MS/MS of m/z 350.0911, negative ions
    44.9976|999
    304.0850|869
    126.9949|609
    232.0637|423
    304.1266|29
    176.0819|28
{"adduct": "[M+HCOO]-", "formula": "C15H16ClN3O2", "fragments": "304.0850 C15H15ClN3O2-; 232.0637 C12H11ClN3-; 126.9949 C6H4ClO-", "name": "2-(3-chlorophenoxy)-N-[(6-methylpyrimidin-4-yl)methyl]propanamide", "smiles": "Cc1cc(CNC(=O)C(C)Oc2cccc(Cl)c2)ncn1", "instrument": "Orbitrap ID-X", "collision_energy": "NCE 20"}
